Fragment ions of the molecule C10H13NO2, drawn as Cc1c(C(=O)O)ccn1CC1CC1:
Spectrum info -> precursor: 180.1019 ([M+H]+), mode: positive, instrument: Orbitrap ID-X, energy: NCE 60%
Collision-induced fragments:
30-100%: m/z 55.0544
5-30%: m/z 53.0387 / 67.0418 / 82.0654 / 86.0037 / 94.0654
0-5%: m/z 65.0388 / 67.0544 / 80.0497 / 93.0576 / 96.0448 / 108.0448
